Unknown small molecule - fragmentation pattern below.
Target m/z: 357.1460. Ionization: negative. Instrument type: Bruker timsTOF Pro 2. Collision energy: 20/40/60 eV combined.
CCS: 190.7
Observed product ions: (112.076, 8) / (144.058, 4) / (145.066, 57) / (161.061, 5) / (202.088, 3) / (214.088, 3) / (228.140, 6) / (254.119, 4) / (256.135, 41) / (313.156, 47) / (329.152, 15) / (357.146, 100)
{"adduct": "[M-H]-", "neutral_losses": "CO (carbon monoxide) to 329.152; CO2 (carbon dioxide) to 313.156", "formula": "C19H22N2O5", "rdbe": "10", "smiles": "CNC(=O)C1CCC(C(=O)O)N(C(=O)c2coc3cc(C)c(C)cc23)C1"}
